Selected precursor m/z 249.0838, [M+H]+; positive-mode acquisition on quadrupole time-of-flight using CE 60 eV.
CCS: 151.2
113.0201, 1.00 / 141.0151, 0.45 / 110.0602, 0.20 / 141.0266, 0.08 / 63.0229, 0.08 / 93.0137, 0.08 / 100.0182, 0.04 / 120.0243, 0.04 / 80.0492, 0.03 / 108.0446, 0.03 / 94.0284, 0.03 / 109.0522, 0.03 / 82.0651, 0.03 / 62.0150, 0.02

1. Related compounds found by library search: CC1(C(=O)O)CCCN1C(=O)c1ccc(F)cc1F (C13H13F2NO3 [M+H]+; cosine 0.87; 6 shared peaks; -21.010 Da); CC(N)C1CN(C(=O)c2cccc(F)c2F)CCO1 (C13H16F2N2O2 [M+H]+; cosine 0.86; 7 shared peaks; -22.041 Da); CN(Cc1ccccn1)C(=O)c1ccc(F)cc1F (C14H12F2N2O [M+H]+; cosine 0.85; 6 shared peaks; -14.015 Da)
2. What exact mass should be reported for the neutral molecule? 248.0761
3. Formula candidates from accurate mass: C13H10F2N2O (+1.6 ppm), C5H14F2N4O3S (+4.3 ppm), C10H17ClN2OS (+6.1 ppm), C9H17N2O2PS (+6.8 ppm), C7H13ClN6O2 (-9.4 ppm); 19 CHNOPSFCl formulas within 10 ppm
4. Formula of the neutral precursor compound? C13H10F2N2O
5. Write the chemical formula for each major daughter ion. 141.0151 C7H3F2O+, 120.0243 C7H3FN+, 113.0201 C6H3F2+, 93.0137 C6H2F+, 80.0492 C5H6N+, 63.0229 C5H3+
6. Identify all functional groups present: amide, benzene ring, pyridine, aryl fluoride
7. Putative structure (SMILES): Cc1cnccc1NC(=O)c1c(F)cccc1F
8. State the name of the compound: 2,6-difluoro-N-(3-methylpyridin-4-yl)benzamide
